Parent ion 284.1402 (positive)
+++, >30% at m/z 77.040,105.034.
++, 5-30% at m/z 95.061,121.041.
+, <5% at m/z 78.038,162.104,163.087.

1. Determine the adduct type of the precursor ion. [M+H]+
2. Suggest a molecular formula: C16H17N3O2
3. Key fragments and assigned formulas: 163.087 C9H11N2O+; 121.041 C6H5N2O+; 105.034 C7H5O+; 95.061 C5H7N2+; 77.040 C6H5+
4. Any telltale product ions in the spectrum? 105.034 = benzoyl, 77.040 = phenyl
5. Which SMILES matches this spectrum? O=C(CCCNC(=O)c1ccccc1)Nc1cccnc1
6. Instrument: Bruker timsTOF Pro 2
7. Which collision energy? 40 eV
8. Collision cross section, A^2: 172.7
